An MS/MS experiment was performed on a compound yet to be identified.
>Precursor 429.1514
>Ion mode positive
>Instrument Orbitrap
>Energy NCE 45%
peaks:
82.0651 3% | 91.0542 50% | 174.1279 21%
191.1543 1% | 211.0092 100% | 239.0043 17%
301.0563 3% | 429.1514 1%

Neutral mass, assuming [M+H]+: 429.1514 - 1.0073 = 428.1441 Da.
Elemental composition C22H25ClN4OS (+0.8 ppm, RDBE 12), picked from 110 formulas within 5 ppm.
Diagnostic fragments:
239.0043 C10H8ClN2OS+, loss of C12H18N2
211.0092 C9H8ClN2S+, loss of C13H18N2O
174.1279 C12H16N+, loss of C10H10ClN3OS
91.0542 C7H7+, loss of C15H19ClN4OS; benzyl/tropylium
The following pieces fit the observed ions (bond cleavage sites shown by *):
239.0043 *C(=O)CN(C)c1nc2c(Cl)cccc2s1
211.0092 *CN(C)c1nc2c(Cl)cccc2s1
174.1279 *C1CCN(Cc2ccccc2)CC1
91.0542 *Cc1ccccc1
Confirmed: CN(CC(=O)NC1CCN(Cc2ccccc2)CC1)c1nc2c(Cl)cccc2s1 (C22H25ClN4OS).
